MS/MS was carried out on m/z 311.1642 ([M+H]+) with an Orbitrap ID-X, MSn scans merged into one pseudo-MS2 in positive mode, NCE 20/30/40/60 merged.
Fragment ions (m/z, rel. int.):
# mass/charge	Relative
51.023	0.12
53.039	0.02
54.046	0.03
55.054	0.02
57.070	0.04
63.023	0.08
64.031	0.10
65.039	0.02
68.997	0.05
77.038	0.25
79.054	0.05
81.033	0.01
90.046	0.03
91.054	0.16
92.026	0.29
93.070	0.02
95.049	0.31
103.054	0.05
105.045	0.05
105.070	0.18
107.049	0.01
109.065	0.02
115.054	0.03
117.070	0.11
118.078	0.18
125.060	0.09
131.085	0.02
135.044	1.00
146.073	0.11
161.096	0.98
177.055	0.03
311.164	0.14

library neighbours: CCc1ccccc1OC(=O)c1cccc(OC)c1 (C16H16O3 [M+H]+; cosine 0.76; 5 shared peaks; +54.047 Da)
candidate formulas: C20H22O3 (+0.1 ppm), C11H24FN4O3P (-0.3 ppm), C12H26N2O5S (+2.2 ppm), C15H23ClN4O (+2.9 ppm); 15 CHNOPSFCl formulas within 5 ppm
formula: C20H22O3
fragments: 161.096 C11H13O+, 135.044 C8H7O2+, 95.049 C6H7O+, 92.026 C6H4O+, 77.038 C6H5+
class: Phenylpropanoids and polyketides > Linear 1,3-diarylpropanoids > Chalcones and dihydrochalcones
name: Avobenzone
smiles: COc1ccc(C(=O)CC(=O)c2ccc(C(C)(C)C)cc2)cc1
